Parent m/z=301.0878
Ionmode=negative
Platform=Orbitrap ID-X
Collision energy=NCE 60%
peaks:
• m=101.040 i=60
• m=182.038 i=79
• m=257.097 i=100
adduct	[M-H]-
neutral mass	302.0943
candidate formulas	C10H23O6PS (-0.7 ppm), C9H17ClF2N4O3 (-2.1 ppm), C20H14O3 (+2.6 ppm), C7H17Cl2FN8 (+4.5 ppm); 28 CHNOPSFCl formulas within 5 ppm
formula	C20H14O3
fragments	257.097 C19H13O-; 182.038 C12H6O2-; 101.040 C8H5-
smiles	Cc1ccc(C(=O)c2coc3c2cc(O)c2ccccc23)cc1
name	(5-hydroxynaphtho[1,2-b]furan-3-yl)(4-methylphenyl)methanone
